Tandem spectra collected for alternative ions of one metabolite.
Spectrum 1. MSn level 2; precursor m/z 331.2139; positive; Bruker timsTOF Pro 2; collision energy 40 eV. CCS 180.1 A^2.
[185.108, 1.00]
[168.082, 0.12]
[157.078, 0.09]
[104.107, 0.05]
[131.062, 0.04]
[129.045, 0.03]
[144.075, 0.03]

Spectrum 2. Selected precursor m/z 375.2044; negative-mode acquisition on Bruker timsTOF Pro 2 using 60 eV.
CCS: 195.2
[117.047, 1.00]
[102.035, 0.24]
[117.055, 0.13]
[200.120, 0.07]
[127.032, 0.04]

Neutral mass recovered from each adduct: 330.2066 from 331.2139 as [M+H]+, 330.2062 from 375.2044 as [M+HCOO]-.
Molecular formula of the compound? C18H26N4O2
Identify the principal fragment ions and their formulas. from the [M+HCOO]- precursor, 200.120 C12H14N3-; 127.032 C8H3N2-; 117.047 C7H5N2-; 102.035 C7H4N-
Q: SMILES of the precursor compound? c1(N2CCCC(NC(=O)NC(CO)C(C)C)C2)ccccc1C#N
